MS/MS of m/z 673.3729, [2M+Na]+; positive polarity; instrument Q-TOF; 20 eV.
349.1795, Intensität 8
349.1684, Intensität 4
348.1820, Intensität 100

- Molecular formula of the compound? C18H23N5O
